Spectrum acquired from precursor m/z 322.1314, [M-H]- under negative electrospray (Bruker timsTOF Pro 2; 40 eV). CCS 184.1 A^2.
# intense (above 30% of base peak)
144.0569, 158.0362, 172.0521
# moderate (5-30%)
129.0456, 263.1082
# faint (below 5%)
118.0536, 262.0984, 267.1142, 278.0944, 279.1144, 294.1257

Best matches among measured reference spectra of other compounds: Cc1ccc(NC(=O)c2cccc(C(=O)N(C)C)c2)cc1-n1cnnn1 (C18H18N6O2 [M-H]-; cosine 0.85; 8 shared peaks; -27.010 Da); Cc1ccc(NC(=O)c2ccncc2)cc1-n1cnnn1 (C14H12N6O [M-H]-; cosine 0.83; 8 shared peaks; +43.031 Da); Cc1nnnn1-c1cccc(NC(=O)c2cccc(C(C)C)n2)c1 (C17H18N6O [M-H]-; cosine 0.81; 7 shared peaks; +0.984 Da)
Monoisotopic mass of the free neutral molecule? 323.1382
Formulas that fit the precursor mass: C17H17N5O2 (+1.4 ppm), C14H18FN5O3 (-2.1 ppm), C10H22N5O5P (+8.7 ppm); 36 CHNOPSFCl formulas within 10 ppm
Molecular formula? C17H17N5O2
Give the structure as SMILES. COCc1cccc(C(=O)Nc2ccc(C)c(-n3cnnn3)c2)c1
